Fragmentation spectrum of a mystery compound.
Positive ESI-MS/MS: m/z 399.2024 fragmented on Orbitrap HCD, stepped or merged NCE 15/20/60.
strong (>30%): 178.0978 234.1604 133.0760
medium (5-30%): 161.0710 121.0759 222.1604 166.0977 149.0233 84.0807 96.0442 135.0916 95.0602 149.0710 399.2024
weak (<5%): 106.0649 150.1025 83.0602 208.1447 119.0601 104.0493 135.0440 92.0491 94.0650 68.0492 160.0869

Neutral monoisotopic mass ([M+H]+): 399.2024 - 1.0073 = 398.1951 Da
Formula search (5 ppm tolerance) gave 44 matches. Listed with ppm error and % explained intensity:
C21H26N4O4 -0.7 ppm, 100%
C16H27ClN8O2 +1.4 ppm, 100%
C15H27N8O3P +1.9 ppm, 100%
C14H23FN10O3 +3.2 ppm, 100%
C18H27FN4O5 -3.6 ppm, 100%
Equal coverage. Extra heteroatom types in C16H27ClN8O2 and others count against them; C21H26N4O4 stands (-0.7 ppm, RDBE 11).
Top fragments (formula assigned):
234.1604 C13H20N3O+, loss of C8H7NO3
222.1604 C12H20N3O+, loss of C9H7NO3
178.0978 C9H12N3O+, loss of C12H15NO3
166.0977 C8H12N3O+, loss of C13H15NO3
161.0710 C9H9N2O+, loss of C12H18N2O3
133.0760 C8H9N2+, loss of C13H18N2O4
121.0759 C7H9N2+, loss of C14H18N2O4
Correct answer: c1ccc(C(=O)O)cc1C(=O)NCC1CC(=O)N(C(C)(C)C)C1c1cnn(C)c1 with formula C21H26N4O4
